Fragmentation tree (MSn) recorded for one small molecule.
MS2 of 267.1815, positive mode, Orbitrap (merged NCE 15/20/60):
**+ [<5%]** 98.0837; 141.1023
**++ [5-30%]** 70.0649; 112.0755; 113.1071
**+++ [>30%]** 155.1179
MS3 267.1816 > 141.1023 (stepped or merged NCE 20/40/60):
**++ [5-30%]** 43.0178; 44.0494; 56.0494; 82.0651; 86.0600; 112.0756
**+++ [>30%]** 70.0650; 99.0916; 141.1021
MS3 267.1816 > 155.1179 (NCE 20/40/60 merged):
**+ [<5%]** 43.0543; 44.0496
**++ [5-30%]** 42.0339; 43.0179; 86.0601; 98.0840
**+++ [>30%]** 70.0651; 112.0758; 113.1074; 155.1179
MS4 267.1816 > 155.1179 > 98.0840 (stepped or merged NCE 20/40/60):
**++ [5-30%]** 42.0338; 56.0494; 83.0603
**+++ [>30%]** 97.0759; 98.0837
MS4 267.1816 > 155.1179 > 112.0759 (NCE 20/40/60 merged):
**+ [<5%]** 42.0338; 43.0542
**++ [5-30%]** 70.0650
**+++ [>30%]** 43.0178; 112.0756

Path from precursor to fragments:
C13H23N4O2+ -(C6H10N2O)-> C7H13N2O+
C13H23N4O2+ -(C5H8N2O)-> C8H15N2O+ -(C3H5O)-> C5H10N2+
C13H23N4O2+ -(C5H8N2O)-> C8H15N2O+ -(C2H5N)-> C6H10NO+
Precursor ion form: [M+H]+. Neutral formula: C13H22N4O2. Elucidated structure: CC(=O)N1CCN(C(C)c2nc(C(C)C)no2)CC1.
